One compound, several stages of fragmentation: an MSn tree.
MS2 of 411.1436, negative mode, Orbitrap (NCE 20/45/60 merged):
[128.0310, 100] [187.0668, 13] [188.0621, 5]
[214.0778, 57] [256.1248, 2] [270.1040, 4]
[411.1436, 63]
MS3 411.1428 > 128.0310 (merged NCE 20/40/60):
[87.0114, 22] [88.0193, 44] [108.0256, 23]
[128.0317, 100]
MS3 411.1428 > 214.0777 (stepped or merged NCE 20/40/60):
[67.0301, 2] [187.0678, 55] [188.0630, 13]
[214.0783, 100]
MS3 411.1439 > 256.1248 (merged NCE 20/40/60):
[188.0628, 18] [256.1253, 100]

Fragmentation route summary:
C22H18F3N4O- -(C16H14FN3O)-> C6H4F2N-
C22H18F3N4O- -(C10H9F2NO)-> C12H9FN3-
C22H18F3N4O- -(C7H3F2NO)-> C15H15FN3-
{"adduct": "[M-H]-", "formula": "C22H19F3N4O", "smiles": "O=C(Nc1cc(F)cc(F)c1)C1CCCN(c2ccnc(-c3ccc(F)cc3)n2)C1"}
